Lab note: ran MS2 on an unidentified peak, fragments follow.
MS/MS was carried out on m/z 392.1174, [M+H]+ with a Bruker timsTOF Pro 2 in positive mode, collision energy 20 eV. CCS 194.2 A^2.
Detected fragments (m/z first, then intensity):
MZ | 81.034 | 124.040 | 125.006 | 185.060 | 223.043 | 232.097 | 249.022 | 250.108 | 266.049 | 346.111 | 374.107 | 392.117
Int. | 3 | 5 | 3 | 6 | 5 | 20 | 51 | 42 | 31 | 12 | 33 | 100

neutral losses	H2O (water) to 374.107, CH2O2 (formic acid (or H2O + CO)) to 346.111
formula	C19H21NO6S
groups	carboxylic acid; amide; sulfone; benzene ring; furan
name	4-{3-[(benzenesulfonyl)methyl]furan-2-amido}cyclohexane-1-carboxylic acid
smiles	O=C(NC1CCC(C(=O)O)CC1)c1occc1CS(=O)(=O)c1ccccc1
